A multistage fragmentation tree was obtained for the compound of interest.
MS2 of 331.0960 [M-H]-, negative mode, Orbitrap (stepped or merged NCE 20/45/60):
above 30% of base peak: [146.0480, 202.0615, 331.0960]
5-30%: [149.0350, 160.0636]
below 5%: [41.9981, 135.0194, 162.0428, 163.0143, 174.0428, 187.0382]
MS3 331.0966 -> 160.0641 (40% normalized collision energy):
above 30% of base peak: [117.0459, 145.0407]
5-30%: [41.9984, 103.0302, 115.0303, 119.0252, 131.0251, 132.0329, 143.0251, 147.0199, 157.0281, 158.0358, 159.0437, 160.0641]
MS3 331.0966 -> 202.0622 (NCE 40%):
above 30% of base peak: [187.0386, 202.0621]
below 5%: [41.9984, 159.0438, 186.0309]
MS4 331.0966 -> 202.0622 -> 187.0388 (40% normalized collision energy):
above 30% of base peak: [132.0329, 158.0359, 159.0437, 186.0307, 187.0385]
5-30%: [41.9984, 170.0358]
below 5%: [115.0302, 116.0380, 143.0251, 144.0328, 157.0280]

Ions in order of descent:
C16H16ClN4O2- -(C6H8ClN)-> C10H8N3O2- -(CH3)-> C9H5N3O2-
- Proposed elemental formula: C16H17ClN4O2
- Annotation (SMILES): CN(Cc1cc(Cl)cn1C)C(=O)c1ccc2[nH]c(=O)n(C)c2c1
